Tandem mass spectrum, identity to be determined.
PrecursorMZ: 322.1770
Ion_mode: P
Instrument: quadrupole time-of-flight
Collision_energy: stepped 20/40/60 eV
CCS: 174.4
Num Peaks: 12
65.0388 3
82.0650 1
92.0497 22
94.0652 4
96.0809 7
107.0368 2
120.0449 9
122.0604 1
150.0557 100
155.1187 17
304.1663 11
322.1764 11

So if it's [M+H]+, the molecule itself is 322.1770 - 1.0073 = 321.1697 Da.
Filtering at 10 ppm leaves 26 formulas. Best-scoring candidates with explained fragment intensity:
C16H23N3O4 +2.7 ppm, 99%
C10H24N7O3P +5.9 ppm, 37%
C21H23NO2 -9.8 ppm, 84%
Peak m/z 155.1187 is consistent with C8H15N2O+, a subformula of C16H23N3O4 but not of C21H23NO2.
Formula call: C16H23N3O4 | +2.7 ppm | RDBE 7
Assign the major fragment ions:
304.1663 C16H22N3O3+, loss of water (H2O)
155.1187 C8H15N2O+, loss of C8H9NO3
150.0557 C8H8NO2+, loss of C8H16N2O2
120.0449 C7H6NO+, loss of C9H18N2O3
96.0809 C6H10N+, loss of C10H14N2O4
94.0652 C6H8N+, loss of C10H16N2O4
92.0497 C6H6N+, loss of C10H18N2O4
Which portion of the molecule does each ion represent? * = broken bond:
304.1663 *C1(CC(=O)NC)CCCN(C(=O)c2ccc(C)nc2OC)C1
155.1187 *N1CCCC(*)(CC(=O)NC)C1
150.0557 *C(=O)c1ccc(C)nc1OC
120.0449 *c1ccc(C)nc1OC
Here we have 2-[3-hydroxy-1-(2-methoxy-6-methylpyridine-3-carbonyl)piperidin-3-yl]-N-methylacetamide, C16H23N3O4, whose SMILES is CNC(=O)CC1(O)CCCN(C(=O)c2ccc(C)nc2OC)C1.
